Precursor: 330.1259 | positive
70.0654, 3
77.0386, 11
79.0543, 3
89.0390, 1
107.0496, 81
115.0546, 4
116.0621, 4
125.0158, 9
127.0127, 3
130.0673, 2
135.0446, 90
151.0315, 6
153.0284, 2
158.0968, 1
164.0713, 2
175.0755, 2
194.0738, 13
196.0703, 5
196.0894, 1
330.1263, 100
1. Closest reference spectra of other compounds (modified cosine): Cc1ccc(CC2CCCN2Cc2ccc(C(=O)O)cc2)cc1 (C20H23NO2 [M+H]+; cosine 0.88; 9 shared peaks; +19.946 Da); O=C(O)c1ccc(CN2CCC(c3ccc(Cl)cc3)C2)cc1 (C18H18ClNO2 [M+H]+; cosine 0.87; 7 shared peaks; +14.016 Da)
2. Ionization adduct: [M+H]+
3. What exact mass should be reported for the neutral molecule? 329.1183
4. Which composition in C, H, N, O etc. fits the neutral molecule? C19H20ClNO2
5. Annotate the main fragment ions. 194.0738 C11H13ClN+; 151.0315 C9H8Cl+; 135.0446 C8H7O2+; 125.0158 C7H6Cl+; 116.0621 C9H8+; 115.0546 C9H7+; 107.0496 C7H7O+; 77.0386 C6H5+
6. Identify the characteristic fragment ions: 125.0158 = chlorobenzyl, 77.0386 = phenyl, 70.0654 = pyrrolinium (proline/pyrrolidine immonium)
7. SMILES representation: Clc1ccccc1CC1CCCN1Cc1ccc(C(=O)O)cc1
8. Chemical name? 4-({2-[(2-chlorophenyl)methyl]pyrrolidin-1-yl}methyl)benzoic acid
9. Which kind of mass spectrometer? Bruker timsTOF Pro 2
10. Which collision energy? stepped 20/40/60 eV
11. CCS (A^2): 172.4
